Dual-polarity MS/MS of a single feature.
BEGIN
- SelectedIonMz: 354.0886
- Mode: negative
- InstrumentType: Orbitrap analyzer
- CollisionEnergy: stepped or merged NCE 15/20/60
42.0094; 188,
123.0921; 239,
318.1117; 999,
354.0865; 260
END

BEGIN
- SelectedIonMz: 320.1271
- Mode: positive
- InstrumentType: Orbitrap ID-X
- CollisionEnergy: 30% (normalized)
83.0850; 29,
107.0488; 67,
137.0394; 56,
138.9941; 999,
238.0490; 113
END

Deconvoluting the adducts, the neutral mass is 319.1192 from 354.0886 as [M+Cl]-; 319.1198 from 320.1271 as [M+H]+.
Question: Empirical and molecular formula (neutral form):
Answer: C15H18ClN5O
Question: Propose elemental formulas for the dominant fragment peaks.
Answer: from the [M+Cl]- precursor, 318.1117 C15H17ClN5O-
Question: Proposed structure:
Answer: O=C(NCc1nnnn1C1CCCCC1)c1ccccc1Cl
